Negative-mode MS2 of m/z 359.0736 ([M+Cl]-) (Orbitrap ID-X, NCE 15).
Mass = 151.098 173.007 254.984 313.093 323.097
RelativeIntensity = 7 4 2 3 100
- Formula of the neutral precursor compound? C14H17FN4O2S
- Which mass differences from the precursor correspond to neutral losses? ClH (hydrogen chloride) to 323.097
- Give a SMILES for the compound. c1c(F)cccc1CS(=O)(=O)N1CCCC1c1n[nH]c(C)n1
- Molecule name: 3-{1-[(3-FLUOROPHENYL)METHANESULFONYL]PYRROLIDIN-2-YL}-5-METHYL-4H-1,2,4-TRIAZOLE
